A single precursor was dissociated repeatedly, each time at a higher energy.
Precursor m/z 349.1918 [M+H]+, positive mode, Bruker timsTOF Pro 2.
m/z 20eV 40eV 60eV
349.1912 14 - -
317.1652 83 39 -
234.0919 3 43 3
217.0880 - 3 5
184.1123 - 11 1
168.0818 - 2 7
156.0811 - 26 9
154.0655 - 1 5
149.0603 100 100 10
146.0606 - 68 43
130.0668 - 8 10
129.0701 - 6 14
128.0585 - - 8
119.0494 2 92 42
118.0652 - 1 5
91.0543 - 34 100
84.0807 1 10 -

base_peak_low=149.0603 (C9H9O2+); base_peak_high=91.0543 (C7H7+)
1. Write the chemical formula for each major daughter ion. 317.1652 C21H21N2O+; 184.1123 C13H14N+; 156.0811 C11H10N+; 149.0603 C9H9O2+; 146.0606 C9H8NO+; 130.0668 C9H8N+; 129.0701 C10H9+; 119.0494 C8H7O+
2. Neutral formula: C22H24N2O2
3. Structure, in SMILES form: COCc1ccccc1C(=O)N1CCC(c2cc3ccccc3[nH]2)CC1
4. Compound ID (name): 2-{1-[2-(methoxymethyl)benzoyl]piperidin-4-yl}-1H-indole
